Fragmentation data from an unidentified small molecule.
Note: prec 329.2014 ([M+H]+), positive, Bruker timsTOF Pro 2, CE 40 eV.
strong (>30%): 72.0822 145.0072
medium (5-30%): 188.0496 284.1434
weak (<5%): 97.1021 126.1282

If [M+H]+ is correct, the neutral compound is 329.2014 - 1.0073 = 328.1941 Da.
Elemental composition C15H28N4O2S (+2.5 ppm, RDBE 4), picked from 26 formulas within 10 ppm.
Fragment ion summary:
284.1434 C13H22N3O2S+, loss of dimethylamine or ethylamine (C2H7N)
145.0072 C4H5N2O2S+, loss of C11H24N2
97.1021 C7H13+, loss of C8H16N4O2S
72.0822 C4H10N+, loss of C11H19N3O2S
Suggested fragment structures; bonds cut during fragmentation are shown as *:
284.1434 *CCN(CC1CCCCC1)S(=O)(=O)c1cnn(C)c1
145.0072 *S(=O)(=O)c1cnn(C)c1
97.1021 *CC1CCCCC1
72.0822 *CCN(C)C
Spectrum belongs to N-(cyclohexylmethyl)-N-[2-(dimethylamino)ethyl]-1-methyl-1H-pyrazole-4-sulfonamide (C15H28N4O2S); structure given as CN(C)CCN(CC1CCCCC1)S(=O)(=O)c1cnn(C)c1.
